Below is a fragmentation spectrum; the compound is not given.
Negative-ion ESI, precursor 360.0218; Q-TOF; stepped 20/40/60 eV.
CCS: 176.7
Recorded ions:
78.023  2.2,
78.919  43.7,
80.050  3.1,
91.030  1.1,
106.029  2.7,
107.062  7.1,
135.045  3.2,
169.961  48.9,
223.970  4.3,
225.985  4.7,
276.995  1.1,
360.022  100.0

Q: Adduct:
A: [M-H]-
Q: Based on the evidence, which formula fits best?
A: C13H12BrN7O
Q: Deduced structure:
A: O=C(CCNc1ccc2nnnn2n1)Nc1ccc(Br)cc1
